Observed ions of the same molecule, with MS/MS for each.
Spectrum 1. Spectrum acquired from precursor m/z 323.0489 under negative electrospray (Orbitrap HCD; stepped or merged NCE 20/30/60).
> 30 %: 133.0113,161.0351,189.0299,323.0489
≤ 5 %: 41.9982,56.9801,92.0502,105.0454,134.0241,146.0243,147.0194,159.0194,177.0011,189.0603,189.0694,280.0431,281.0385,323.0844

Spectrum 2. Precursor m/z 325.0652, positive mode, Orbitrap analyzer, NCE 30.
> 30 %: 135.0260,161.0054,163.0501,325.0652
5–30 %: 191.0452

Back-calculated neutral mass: 324.0562 from 323.0489 as [M-H]-, 324.0579 from 325.0652 as [M+H]+.
1. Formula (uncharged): C17H12N2O3S
2. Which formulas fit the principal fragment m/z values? from the [M-H]- precursor, 281.0385 C15H9N2O2S-, 189.0299 C9H5N2O3-, 161.0351 C8H5N2O2-, 159.0194 C8H3N2O2-, 133.0113 C8H5S-
3. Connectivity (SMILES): O=C1COc2ccc(NC(=O)c3cc4ccccc4s3)cc2N1
